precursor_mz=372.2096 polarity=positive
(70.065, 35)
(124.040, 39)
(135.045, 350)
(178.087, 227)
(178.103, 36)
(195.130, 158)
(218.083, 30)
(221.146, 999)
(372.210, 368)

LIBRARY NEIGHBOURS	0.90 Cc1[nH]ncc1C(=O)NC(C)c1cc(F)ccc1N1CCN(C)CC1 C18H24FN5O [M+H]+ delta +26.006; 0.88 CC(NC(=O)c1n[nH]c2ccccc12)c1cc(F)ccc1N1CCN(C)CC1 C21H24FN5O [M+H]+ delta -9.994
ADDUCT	[M+H]+
FORMULA	C21H26FN3O2
FRAGMENTS	221.146 C13H18FN2+, 178.087 C10H12NO2+, 135.045 C8H7O2+
RDBE	10
SMILES	COc1ccccc1C(=O)NC(C)c1cc(F)ccc1N1CCN(C)CC1
INSTRUMENT	Orbitrap ID-X
COLLISION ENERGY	NCE 20
